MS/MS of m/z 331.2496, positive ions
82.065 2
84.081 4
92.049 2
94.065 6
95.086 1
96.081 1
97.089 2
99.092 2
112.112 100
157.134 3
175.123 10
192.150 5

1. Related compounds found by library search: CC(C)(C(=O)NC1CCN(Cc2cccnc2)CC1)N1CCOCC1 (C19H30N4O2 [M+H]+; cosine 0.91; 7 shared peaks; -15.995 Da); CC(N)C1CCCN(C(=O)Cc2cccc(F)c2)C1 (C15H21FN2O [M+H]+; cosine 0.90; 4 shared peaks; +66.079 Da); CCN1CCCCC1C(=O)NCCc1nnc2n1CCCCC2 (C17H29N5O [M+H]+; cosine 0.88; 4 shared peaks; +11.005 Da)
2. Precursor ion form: [M+H]+
3. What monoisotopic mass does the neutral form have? 330.2420
4. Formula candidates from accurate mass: C19H30N4O (+1.1 ppm), C9H28F2N10O (+2.3 ppm), C16H34N4OS (-9.1 ppm); 11 CHNOPSFCl formulas within 10 ppm
5. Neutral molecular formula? C19H30N4O
6. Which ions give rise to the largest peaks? 192.150 C11H18N3+; 175.123 C11H15N2+; 157.134 C8H17N2O+; 112.112 C7H14N+; 94.065 C6H8N+; 84.081 C5H10N+
7. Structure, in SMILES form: CC1(C)CCCNC1C(=O)NC1CCN(Cc2cccnc2)CC1
8. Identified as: 3,3-dimethyl-N-{1-[(pyridin-3-yl)methyl]piperidin-4-yl}piperidine-2-carboxamide
9. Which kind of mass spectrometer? Bruker timsTOF Pro 2
10. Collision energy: 40 eV
11. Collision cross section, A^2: 180.8
